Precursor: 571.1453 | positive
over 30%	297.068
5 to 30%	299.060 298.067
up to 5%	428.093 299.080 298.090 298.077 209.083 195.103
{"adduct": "[2M+Na]+", "formula": "C14H14N2O2S", "instrument": "Bruker timsTOF Pro 2", "collision_energy": "stepped 20/40/60 eV", "ccs": "226.3"}
